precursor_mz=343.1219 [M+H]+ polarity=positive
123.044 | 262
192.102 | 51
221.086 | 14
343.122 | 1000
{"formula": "C17H18N4O2S", "fragments": "192.102 C11H14NO2+, 123.044 C7H7O2+", "groups": "amide, piperazine, furan, thiophene, pyrimidine", "smiles": "Cc1cc(C(=O)N2CCN(c3ncnc4ccsc34)CC2)c(C)o1", "name": "1-(2,5-dimethylfuran-3-carbonyl)-4-{thieno[3,2-d]pyrimidin-4-yl}piperazine", "instrument": "Orbitrap ID-X", "collision_energy": "NCE 20"}
